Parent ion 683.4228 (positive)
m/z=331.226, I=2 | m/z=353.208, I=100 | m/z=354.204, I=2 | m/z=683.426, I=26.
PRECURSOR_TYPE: [2M+Na]+
Which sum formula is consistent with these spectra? C17H26N6O
Instrument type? Bruker timsTOF Pro 2
Collision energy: 20 eV
CCS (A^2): 264.7
